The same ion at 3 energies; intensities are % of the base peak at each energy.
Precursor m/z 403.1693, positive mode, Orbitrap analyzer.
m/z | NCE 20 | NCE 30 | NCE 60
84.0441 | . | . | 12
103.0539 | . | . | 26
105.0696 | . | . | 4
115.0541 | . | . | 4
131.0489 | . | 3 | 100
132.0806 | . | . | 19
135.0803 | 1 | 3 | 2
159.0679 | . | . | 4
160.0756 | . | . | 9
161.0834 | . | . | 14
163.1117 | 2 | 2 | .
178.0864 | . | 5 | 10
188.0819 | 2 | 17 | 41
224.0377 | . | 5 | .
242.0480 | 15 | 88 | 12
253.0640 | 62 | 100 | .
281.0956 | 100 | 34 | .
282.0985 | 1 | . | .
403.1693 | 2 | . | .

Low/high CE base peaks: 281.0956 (C13H17N2O3S+) / 131.0489 (C9H7O+).
State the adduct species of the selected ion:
[M+H]+
Formula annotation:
C21H26N2O4S
Resolved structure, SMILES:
N(CCCOc1ccc(CC)cc1)S(=O)(=O)c1ccc(C2CNC(=O)C2)cc1
Chemical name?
N-[3-(4-ethylphenoxy)propyl]-4-(5-oxopyrrolidin-3-yl)benzenesulfonamide
